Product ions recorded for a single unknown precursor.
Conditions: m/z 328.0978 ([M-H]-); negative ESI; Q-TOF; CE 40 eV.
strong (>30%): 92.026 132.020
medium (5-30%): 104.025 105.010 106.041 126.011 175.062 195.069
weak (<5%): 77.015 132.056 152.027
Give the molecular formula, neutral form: C16H16ClN5O
In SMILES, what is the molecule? N#Cc1nccn1CC(=O)N1CCN(c2cccc(Cl)c2)CC1
